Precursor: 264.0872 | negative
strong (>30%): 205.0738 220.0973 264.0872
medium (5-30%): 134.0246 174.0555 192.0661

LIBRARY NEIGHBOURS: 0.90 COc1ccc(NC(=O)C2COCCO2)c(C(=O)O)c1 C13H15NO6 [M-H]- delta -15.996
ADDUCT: [M-H]-
CANDIDATE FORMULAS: C8H16ClN5O3 (+1.2 ppm), C13H15NO5 (-2.1 ppm), C9H11F4N5 (-2.2 ppm), C8H15F4NO4 (+2.9 ppm), C14H16FNOS (+3.1 ppm); 7 CHNOPSFCl formulas within 5 ppm
FORMULA: C13H15NO5
FRAGMENTS: 220.0973 C12H14NO3-, 205.0738 C11H11NO3-, 192.0661 C10H10NO3-, 174.0555 C10H8NO2-, 134.0246 C7H4NO2-
NEUTRAL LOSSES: CO2 (carbon dioxide) to 220.0973
NAME: 5-methoxy-2-[(2S)-oxolane-2-amido]benzoic acid
SMILES: COc1ccc(NC(=O)C2CCCO2)c(C(=O)O)c1
INSTRUMENT: Orbitrap ID-X
COLLISION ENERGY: NCE 20
